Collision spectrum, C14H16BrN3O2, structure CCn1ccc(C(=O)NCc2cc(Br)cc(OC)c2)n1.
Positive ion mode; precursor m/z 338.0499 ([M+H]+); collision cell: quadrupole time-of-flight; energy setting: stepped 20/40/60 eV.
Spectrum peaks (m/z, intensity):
# strong (above 30% of base peak)
198.976 123.056
# medium (5-30%)
95.025 91.055 90.047 338.051 168.965 89.039
# weak (below 5%)
92.062 120.058 295.045 105.034 321.024
Collision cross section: 176.3
